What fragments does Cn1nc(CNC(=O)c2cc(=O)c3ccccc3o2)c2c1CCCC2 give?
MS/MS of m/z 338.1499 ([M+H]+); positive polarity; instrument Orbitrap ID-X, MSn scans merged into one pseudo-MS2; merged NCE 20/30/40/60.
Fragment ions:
42.0338 3 C2H4N+
53.0385 9 C4H5+
65.0385 2
67.0541 4
68.0493 2
79.0541 3
80.0493 3
81.0697 4
121.0758 39 C7H9N2+
149.1073 100 C9H13N2+
338.1500 17 C19H20N3O3+
